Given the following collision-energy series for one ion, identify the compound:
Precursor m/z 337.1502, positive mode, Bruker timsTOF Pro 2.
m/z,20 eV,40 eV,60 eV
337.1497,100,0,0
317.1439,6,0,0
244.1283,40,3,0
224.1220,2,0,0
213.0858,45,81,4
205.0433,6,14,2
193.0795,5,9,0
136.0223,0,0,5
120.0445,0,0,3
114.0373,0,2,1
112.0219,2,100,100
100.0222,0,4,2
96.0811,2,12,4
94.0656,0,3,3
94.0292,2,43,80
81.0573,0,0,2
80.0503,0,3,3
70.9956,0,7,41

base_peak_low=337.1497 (C16H22FN4OS+); base_peak_high=112.0219 (C5H6NS+)
Adduct: [M+H]+
Fragments: 244.1283 C11H19FN3S+, 213.0858 C10H14FN2S+, 205.0433 C10H9N2OS+, 112.0219 C5H6NS+, 96.0811 C6H10N+, 94.0292 C5H4NO+
Formula: C16H21FN4OS
Smiles: Cc1nc(CN2CC(F)CC2CN(C)C(=O)c2cc[nH]c2)cs1
